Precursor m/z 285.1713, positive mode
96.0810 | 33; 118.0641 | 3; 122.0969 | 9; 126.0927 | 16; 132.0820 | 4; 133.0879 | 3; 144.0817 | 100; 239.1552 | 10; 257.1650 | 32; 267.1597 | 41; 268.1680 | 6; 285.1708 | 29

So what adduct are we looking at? [M+H]+
Formula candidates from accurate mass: C16H20N4O (+1.1 ppm), C8H24N6O3S (+3.4 ppm), C14H25N2O2P (-4.7 ppm), C10H22F2N4O3 (-6.9 ppm), C9H25N4O4P (+9.4 ppm); 17 CHNOPSFCl formulas within 10 ppm
Give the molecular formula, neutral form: C16H20N4O
Major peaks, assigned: 267.1597 C16H19N4+, 126.0927 C7H12NO+, 96.0810 C6H10N+
Propose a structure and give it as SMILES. Cc1ccccc1-n1cc(CN2CC(O)C3(CC3)C2)nn1
Instrument: Bruker timsTOF Pro 2
Collision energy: 20 eV
Collision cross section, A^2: 174.5
